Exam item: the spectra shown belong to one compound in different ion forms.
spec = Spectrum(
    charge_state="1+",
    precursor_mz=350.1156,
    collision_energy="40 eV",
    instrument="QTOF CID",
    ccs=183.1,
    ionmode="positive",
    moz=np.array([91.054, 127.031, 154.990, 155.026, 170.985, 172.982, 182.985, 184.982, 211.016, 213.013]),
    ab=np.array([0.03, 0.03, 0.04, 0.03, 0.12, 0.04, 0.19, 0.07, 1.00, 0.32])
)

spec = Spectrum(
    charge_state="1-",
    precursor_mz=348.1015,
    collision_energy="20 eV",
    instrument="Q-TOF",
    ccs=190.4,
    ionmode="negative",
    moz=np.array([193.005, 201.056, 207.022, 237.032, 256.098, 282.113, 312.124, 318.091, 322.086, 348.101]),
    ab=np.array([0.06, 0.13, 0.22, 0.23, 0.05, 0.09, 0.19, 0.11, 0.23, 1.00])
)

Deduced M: 349.1083 from 350.1156 as [M+H]+; 349.1088 from 348.1015 as [M-H]-.
FORMULA: C18H20ClNO4
FRAGMENTS: from the [M+H]+ precursor, 211.016 C10H8ClO3+; 182.985 C8H4ClO3+; 170.985 C7H4ClO3+; 154.990 C7H4ClO2+; 127.031 C7H8Cl+
SMILES: C#CC(NC(=O)c1cc(Cl)c2c(c1)OCCCO2)C1CCOCC1
